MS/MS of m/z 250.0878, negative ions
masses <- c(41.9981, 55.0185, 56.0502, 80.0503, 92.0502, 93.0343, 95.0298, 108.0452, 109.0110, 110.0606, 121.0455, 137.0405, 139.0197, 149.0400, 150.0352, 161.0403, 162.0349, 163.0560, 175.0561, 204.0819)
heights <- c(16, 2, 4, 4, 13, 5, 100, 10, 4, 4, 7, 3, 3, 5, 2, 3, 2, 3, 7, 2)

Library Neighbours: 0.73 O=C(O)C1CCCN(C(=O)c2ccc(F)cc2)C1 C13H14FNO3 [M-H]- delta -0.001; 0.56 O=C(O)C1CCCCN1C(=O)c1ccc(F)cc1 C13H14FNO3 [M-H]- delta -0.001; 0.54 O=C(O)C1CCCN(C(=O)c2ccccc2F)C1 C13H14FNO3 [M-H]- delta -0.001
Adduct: [M-H]-
Candidate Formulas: C8H15ClFN5O (+0.6 ppm), C11H16F3NS (-1.9 ppm), C8H14F5NO2 (+2.4 ppm), C13H14FNO3 (-2.8 ppm), C6H11F2N7O2 (+3.4 ppm); 10 CHNOPSFCl formulas within 5 ppm
Formula: C13H14FNO3
Fragments: 95.0298 C6H4F-; 92.0502 C6H6N-; 41.9981 CNO-
Smiles: O=C(O)C1CCN(C(=O)c2ccc(F)cc2)CC1
Instrument: Orbitrap ID-X
Collision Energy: NCE 60%
